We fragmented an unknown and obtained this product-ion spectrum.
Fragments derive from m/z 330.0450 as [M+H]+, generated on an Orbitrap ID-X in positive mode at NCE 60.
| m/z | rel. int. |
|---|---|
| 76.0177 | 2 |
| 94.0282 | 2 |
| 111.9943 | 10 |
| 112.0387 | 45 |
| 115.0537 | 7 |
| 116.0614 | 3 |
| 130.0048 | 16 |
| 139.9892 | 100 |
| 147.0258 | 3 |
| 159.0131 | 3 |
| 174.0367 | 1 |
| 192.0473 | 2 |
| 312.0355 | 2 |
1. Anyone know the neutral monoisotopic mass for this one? 329.0390
2. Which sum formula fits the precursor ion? C16H13ClN3OS+
3. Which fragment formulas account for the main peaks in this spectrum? 139.9892 C6H3ClNO+; 111.9943 C5H3ClN+
4. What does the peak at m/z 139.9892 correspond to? C6H3ClNO+
5. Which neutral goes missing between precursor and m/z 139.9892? C10H10N2S
6. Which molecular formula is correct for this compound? C16H12ClN3OS
7. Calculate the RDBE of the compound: 12
8. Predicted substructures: amide, benzene ring, pyridine, thiazole, aryl chloride
9. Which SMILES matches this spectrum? Cc1sc(NC(=O)c2cccnc2Cl)nc1-c1ccccc1
